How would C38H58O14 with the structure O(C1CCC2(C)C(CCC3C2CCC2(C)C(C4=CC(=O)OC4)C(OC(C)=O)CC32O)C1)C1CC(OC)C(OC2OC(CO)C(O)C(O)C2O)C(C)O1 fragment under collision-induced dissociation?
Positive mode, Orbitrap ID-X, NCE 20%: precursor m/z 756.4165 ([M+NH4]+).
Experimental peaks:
69.0336 3 C4H5O+
95.0493 8 C6H7O+
97.0650 3 C6H9O+
113.0599 100 C6H9O2+
145.0500 6 C6H9O4+
145.0863 56 C7H13O3+
189.0760 3 C8H13O5+
337.2163 4 C23H29O2+
355.2276 14 C23H31O3+
373.2378 57 C23H33O4+
415.2501 3 C25H35O5+
433.2589 34 C25H37O6+
